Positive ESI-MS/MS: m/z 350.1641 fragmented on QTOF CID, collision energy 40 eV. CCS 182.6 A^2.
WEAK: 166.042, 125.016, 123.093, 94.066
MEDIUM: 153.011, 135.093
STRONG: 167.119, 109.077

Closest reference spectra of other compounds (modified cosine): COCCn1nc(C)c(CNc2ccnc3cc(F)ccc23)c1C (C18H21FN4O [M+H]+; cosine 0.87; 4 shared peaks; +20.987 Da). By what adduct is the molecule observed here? [M+H]+. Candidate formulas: C10H22F3N5O5 (-1.4 ppm), C16H29ClNO3P (-1.5 ppm), C18H24ClN3O2 (+3.2 ppm), C15H28Cl2F3N (+5.0 ppm), C11H21ClFN9O (+7.6 ppm); 52 CHNOPSFCl formulas within 10 ppm. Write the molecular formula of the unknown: C18H24ClN3O2. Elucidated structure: COCCn1nc(C)c(CN(C)C(=O)c2ccc(C)cc2Cl)c1C.
